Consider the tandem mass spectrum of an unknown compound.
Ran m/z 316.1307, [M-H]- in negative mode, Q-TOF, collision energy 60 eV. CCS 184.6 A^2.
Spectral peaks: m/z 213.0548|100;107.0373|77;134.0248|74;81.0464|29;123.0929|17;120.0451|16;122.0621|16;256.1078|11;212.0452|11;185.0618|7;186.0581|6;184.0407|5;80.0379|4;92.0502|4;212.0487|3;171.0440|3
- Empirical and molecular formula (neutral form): C16H19N3O4
- Functional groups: carboxylic acid; amide; methoxy; benzene ring; pyrazole
- Predicted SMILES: COc1cc(NC(=O)c2cn(C(C)C)nc2C)ccc1C(=O)O
